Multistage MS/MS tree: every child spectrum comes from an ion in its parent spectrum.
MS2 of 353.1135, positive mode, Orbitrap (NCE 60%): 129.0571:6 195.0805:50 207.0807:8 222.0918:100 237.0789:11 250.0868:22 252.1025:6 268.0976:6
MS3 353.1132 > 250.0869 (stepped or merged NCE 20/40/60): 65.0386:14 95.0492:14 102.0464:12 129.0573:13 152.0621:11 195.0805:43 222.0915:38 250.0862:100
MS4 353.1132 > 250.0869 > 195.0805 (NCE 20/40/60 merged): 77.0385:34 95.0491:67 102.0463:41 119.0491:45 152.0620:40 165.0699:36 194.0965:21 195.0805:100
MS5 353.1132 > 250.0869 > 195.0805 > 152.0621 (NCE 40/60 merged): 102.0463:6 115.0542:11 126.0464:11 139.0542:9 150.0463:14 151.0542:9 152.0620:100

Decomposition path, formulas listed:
C19H17N2O5+ -(C3H5NO3)-> C16H12NO2+ -(C2HNO)-> C14H11O+ -(C2H3O)-> C12H8+
ADDUCT	[M+H]+
FORMULA	C19H16N2O5
SMILES	Cc1nc(C(=O)NCC(=O)O)c(O)c2ccc(Oc3ccccc3)cc12
NAME	Roxadustat
